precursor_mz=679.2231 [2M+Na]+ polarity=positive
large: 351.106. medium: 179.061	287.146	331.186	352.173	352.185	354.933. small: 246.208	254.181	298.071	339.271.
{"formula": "C14H18F2N4OS", "fragments": "351.106 C14H18F2N4NaOS+", "rdbe": "7", "groups": "amide; primary amine; thiazole", "smiles": "NCCC(NC(=O)c1cc(-c2csc(C)n2)cn1C)C(F)F", "instrument": "Bruker timsTOF Pro 2", "collision_energy": "40 eV", "ccs": "253.6"}
